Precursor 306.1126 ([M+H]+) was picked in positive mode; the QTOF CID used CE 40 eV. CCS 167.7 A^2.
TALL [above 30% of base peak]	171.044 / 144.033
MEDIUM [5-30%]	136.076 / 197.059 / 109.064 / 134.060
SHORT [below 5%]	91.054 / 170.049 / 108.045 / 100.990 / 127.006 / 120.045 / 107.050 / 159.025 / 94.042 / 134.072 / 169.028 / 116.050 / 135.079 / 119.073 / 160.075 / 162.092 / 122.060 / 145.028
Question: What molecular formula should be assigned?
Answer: C14H16ClN5O
Question: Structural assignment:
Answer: Nc1ncnc(N2CCN(c3ccc(O)cc3)CC2)c1Cl
